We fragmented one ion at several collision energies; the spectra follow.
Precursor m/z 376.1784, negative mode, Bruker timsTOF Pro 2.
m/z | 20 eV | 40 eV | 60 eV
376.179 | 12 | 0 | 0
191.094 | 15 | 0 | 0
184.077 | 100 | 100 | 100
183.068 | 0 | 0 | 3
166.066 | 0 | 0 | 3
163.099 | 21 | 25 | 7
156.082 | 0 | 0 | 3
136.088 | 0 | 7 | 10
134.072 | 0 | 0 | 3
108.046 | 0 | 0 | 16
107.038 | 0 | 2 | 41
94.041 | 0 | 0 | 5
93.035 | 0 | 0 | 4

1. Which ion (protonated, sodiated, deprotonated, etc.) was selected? [M-H]-
2. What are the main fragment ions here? 191.094 C9H11N4O-, 184.077 C12H10NO-, 163.099 C8H11N4-, 136.088 C7H10N3-, 108.046 C6H6NO-, 107.038 C4H3N4-
3. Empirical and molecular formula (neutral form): C21H23N5O2
4. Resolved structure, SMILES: O=C(CN1CCCC(c2nnc[nH]2)C1)Nc1ccccc1Oc1ccccc1
